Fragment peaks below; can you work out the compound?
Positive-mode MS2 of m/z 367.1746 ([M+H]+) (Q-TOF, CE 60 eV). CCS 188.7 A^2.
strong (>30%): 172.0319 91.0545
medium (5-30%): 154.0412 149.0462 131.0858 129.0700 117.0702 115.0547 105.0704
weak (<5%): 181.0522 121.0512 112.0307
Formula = C18H21F3N4O
Rdbe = 9
Groups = urea; benzene ring; piperidine; pyrazole; trifluoromethyl
Smiles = Cn1cc(NC(=O)N2CCC(Cc3ccccc3)CC2)c(C(F)(F)F)n1
Name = 4-benzyl-N-[1-methyl-3-(trifluoromethyl)-1H-pyrazol-4-yl]piperidine-1-carboxamide
